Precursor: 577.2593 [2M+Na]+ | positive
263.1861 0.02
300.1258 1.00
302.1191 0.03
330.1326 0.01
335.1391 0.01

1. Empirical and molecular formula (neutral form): C12H23NO4S
2. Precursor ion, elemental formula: C24H46N2NaO8S2+
3. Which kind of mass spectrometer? Bruker timsTOF Pro 2
4. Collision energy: 40 eV
5. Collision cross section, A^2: 233.3
